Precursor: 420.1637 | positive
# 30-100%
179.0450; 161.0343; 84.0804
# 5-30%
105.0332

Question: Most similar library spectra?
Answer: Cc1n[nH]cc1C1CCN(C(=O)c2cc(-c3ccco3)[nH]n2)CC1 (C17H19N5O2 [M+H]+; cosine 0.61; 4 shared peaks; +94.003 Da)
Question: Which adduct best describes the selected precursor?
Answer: [M+H]+
Question: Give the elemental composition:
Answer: C20H20F3N5O2
Question: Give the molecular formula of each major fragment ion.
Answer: 161.0343 C8H5N2O2+, 84.0804 C5H10N+
Question: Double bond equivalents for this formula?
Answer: 12
Question: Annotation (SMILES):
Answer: CN(c1ncccc1C(F)(F)F)C1CCCN(C(=O)c2cc(-c3ccco3)[nH]n2)C1
Question: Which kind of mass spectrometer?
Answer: Orbitrap ID-X
Question: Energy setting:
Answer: NCE 60
